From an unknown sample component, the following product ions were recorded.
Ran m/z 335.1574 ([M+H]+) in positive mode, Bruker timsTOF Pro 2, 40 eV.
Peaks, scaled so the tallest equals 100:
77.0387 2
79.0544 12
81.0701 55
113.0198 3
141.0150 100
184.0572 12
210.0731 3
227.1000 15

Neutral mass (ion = [M+H]+): 335.1574 - 1.0073 = 334.1501 Da.
51 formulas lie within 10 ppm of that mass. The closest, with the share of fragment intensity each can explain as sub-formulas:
C13H18N8O3 -0.2 ppm, 100%
C15H21F3N2O3 -0.9 ppm, 100%
C18H20F2N2O2 +2.5 ppm, 100%
C12H22N4O7 +3.8 ppm, 100%
Same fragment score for C18H20F2N2O2 and C13H18N8O3; reported formula C18H20F2N2O2 (error +2.5 ppm, RDBE 9).
The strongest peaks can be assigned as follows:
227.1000 C11H13F2N2O+, loss of C7H8O
210.0731 C11H10F2NO+, loss of C7H11NO
184.0572 C9H8F2NO+, loss of C9H13NO
141.0150 C7H3F2O+, loss of C11H18N2O
81.0701 C6H9+, loss of C12H12F2N2O2
79.0544 C6H7+, loss of C12H14F2N2O2
Candidate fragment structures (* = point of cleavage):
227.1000 *N1CCN(C(=O)c2ccc(F)cc2F)CC1
210.0731 *CCN(CC*)C(=O)c1ccc(F)cc1F
141.0150 *C(=O)c1ccc(F)cc1F
81.0701 *C1CC=CCC1
The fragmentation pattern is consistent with O=C(c1ccc(F)cc1F)N1CCN(C(=O)C2CC=CCC2)CC1, formula C18H20F2N2O2.
